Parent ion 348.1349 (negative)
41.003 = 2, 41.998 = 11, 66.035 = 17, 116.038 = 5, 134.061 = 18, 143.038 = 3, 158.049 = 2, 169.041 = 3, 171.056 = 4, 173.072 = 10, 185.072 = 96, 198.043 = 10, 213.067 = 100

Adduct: [M-H]-
Formula: C20H19N3O3
Smiles: CCc1nc(OCC(=O)Nc2cccc(C(C)=O)c2)c2ccccc2n1
Instrument: Orbitrap ID-X, MSn scans merged into one pseudo-MS2
Collision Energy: merged NCE 20/30/40/60
